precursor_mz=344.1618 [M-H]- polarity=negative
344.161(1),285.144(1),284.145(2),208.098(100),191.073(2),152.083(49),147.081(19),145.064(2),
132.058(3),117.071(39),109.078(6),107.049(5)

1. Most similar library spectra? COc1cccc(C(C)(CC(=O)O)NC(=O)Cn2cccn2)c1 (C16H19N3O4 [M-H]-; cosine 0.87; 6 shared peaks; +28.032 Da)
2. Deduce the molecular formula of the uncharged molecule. C18H23N3O4
3. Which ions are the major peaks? 208.098 C11H14NO3-, 152.083 C7H10N3O-, 147.081 C10H11O-, 132.058 C7H6N3-, 117.071 C9H9-, 109.078 C6H9N2-, 107.049 C7H7O-
4. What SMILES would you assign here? COc1cccc(C(C)(CC(=O)O)NC(=O)Cn2nc(C)cc2C)c1
5. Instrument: Bruker timsTOF Pro 2
6. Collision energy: 40 eV
7. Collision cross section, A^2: 185.6
